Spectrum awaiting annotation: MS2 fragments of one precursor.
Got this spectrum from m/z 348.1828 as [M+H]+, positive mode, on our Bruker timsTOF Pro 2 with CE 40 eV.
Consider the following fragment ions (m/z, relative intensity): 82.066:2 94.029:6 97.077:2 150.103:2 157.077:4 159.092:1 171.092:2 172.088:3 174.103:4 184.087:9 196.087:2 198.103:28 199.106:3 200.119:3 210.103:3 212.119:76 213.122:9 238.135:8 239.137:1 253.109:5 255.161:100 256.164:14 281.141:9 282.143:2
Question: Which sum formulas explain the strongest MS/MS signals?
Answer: 281.141 C16H17N4O+, 255.161 C15H19N4+, 253.109 C14H13N4O+, 238.135 C15H16N3+, 212.119 C13H14N3+, 198.103 C12H12N3+, 184.087 C11H10N3+, 94.029 C5H4NO+
Question: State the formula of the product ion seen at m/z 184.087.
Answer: C11H10N3+
Question: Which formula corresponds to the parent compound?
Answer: C20H21N5O
Question: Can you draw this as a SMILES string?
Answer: C1CCN(c2ccc(-c3ccccc3)nn2)CCN1C(=O)c1ccc[nH]1
